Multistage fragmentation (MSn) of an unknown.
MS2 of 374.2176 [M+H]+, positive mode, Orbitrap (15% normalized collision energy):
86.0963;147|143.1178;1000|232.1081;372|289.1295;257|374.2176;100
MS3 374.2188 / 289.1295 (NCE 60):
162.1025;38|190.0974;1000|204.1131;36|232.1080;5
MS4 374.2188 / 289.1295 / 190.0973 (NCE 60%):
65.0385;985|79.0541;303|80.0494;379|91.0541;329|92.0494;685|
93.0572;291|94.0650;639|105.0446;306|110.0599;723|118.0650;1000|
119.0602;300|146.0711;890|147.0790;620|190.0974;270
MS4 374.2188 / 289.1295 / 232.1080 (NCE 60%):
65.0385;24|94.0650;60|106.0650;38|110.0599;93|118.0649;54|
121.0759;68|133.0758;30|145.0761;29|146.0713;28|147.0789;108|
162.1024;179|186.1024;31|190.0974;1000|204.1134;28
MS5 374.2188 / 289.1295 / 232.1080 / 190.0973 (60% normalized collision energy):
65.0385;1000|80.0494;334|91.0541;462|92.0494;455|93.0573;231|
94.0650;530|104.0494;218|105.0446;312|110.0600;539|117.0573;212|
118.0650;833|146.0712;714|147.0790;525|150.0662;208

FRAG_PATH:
C19H28N5O3+, minus C5H11N gives C14H17N4O3+, minus C4H5NO2 gives C10H12N3O+
C19H28N5O3+, minus C5H11N gives C14H17N4O3+, minus C2H3NO gives C12H14N3O2+, minus C2H2O gives C10H12N3O+
Formula: C19H27N5O3
Smiles: Cc1nn(C)c2[nH]c(=O)c(CCC(=O)NCC(=O)N3CCCCC3)c(C)c12
